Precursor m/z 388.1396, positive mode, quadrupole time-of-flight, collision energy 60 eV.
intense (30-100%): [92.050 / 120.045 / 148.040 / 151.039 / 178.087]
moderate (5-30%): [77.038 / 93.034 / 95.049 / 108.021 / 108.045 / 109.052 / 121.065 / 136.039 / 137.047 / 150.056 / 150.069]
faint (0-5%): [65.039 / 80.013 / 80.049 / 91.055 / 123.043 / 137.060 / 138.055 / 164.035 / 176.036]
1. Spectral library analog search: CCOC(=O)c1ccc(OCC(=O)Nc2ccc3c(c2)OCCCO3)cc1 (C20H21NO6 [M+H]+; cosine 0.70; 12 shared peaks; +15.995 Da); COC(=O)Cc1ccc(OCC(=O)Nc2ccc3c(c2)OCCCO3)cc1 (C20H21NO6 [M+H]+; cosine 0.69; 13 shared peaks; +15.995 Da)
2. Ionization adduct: [M+H]+
3. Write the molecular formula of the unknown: C20H21NO7
4. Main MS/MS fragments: 178.087 C10H12NO2+; 151.039 C8H7O3+; 92.050 C6H6N+
5. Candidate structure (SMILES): COC(=O)c1ccc(OC)cc1OCC(=O)Nc1ccc2c(c1)OCCCO2
